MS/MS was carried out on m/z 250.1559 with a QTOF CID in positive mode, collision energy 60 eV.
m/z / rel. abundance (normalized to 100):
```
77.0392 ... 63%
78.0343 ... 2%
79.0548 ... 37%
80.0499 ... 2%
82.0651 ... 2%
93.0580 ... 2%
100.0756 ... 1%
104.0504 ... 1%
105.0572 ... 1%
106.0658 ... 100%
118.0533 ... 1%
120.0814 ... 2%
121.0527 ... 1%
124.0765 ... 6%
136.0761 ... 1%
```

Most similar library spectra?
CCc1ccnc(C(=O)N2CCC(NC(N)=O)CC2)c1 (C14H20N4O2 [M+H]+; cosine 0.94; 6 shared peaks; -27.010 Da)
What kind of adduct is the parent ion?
[M+H]+
Which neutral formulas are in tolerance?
C11H24NO3P (-3.0 ppm), C13H19N3O2 (+3.6 ppm), C10H23N3O2S (-9.9 ppm); 6 CHNOPSFCl formulas within 10 ppm
Which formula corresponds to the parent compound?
C13H19N3O2
2D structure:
CCc1ccnc(C(=O)NCC2CNCCO2)c1
